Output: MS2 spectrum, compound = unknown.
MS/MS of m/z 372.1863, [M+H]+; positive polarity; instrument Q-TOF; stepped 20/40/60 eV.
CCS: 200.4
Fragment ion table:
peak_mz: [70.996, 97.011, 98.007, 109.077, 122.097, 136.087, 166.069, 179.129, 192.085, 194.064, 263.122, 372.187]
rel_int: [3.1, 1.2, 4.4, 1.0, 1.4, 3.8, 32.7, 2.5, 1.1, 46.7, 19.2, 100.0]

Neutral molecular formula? C19H25N5OS. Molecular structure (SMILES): C1CCCC1c1nc(C)c(C(=O)N2CCN(c3ccnc(C)n3)CC2)s1.
